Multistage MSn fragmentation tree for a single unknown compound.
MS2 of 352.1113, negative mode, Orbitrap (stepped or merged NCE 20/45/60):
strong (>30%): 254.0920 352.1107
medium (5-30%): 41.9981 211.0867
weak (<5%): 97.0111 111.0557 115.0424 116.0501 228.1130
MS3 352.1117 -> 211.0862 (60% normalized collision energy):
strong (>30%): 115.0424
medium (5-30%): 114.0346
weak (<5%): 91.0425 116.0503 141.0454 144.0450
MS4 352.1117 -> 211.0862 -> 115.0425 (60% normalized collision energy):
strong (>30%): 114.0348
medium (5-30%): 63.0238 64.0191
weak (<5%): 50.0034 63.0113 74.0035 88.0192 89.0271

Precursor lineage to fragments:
C19H18N3O2S- -(C6H7NOS)-> C13H11N2O- -(C5H6NO)-> C8H5N-
How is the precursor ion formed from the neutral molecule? [M-H]-
What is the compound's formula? C19H19N3O2S
Proposed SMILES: O=C(Cc1ccsc1)NC1CCN(C(=O)c2ccc3cc[nH]c3c2)C1
